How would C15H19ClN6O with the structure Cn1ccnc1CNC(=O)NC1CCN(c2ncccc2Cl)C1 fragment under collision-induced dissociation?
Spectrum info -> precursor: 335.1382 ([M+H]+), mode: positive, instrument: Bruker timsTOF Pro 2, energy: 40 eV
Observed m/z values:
# Intense, over 30%
95.061; 138.066
# Moderate, 5 to 30%
181.053
# Faint, up to 5%
112.087; 141.022; 198.080; 224.058
Collision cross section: 173.6
